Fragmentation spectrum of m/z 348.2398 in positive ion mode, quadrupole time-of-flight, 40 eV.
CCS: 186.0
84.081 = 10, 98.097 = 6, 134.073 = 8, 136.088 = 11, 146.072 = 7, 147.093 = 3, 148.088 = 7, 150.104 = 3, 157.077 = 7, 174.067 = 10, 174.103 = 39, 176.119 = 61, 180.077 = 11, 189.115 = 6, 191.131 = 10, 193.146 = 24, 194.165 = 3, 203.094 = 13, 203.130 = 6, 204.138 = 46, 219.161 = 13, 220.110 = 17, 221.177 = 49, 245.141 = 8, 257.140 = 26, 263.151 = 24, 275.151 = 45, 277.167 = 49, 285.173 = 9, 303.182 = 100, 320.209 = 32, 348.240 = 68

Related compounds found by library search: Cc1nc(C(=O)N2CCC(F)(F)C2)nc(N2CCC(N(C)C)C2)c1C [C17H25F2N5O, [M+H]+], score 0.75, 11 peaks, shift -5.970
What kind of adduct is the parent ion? [M+H]+
Elemental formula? C18H29N5O2
Functional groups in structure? amide, alcohol, tertiary amine, piperidine, pyrrolidine, pyrimidine
Structure, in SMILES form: Cc1nc(C(=O)N2CCC(O)CC2)nc(N2CCC(N(C)C)C2)c1C
